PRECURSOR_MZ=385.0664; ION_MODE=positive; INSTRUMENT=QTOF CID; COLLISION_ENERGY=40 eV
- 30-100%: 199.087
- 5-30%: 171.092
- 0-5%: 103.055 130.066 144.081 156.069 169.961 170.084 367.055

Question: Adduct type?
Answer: [M+H]+
Question: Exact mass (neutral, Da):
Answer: 384.0586
Question: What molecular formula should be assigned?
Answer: C18H17BrN4O
Question: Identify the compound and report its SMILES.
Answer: Cc1cnc(NC(=O)c2ccc(-n3nc(C)cc3C)cc2)c(Br)c1
